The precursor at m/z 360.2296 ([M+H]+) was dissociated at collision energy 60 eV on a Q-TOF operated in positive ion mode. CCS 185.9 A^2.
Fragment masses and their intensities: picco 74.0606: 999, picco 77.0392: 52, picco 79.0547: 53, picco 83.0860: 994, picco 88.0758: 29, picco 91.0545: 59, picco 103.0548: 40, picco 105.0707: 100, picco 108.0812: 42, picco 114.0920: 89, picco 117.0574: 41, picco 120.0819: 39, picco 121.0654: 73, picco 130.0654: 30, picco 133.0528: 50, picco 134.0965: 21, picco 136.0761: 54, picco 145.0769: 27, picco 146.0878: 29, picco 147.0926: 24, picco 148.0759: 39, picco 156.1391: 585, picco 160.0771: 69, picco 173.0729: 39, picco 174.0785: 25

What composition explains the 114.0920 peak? C6H12NO+
Any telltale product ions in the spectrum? 77.0392 = phenyl
Write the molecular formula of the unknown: C20H29N3O3
IHD? 8
Functional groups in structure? alcohol; tertiary amine; benzene ring
What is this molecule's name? 2-[cyclohexyl({3-[(3,5-dimethylphenoxy)methyl]-1,2,4-oxadiazol-5-yl}methyl)amino]ethan-1-ol
Which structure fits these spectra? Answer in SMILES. Cc1cc(C)cc(OCc2noc(CN(CCO)C3CCCCC3)n2)c1
